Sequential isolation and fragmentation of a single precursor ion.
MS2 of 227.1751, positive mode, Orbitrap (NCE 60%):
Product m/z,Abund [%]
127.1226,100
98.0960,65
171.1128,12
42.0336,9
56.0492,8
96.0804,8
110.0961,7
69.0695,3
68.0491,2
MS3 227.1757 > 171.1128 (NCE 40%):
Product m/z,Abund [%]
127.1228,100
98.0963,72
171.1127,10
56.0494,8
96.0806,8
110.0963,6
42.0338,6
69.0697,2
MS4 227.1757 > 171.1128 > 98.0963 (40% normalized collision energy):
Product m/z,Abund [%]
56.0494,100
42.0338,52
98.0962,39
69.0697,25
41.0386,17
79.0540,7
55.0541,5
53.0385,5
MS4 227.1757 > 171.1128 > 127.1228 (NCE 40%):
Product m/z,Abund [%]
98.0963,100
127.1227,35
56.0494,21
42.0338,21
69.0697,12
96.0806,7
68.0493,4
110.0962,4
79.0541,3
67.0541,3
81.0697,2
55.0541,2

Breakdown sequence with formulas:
C12H23N2O2+ -(C4H8)-> C8H15N2O2+ -(C2H3NO2)-> C6H12N+
C12H23N2O2+ -(C4H8)-> C8H15N2O2+ -(CO2)-> C7H15N2+
Precursor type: [M+H]+. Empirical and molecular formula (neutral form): C12H22N2O2. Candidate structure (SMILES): O(C(=O)N1CC2(CCNCC2)C1)C(C)(C)C.
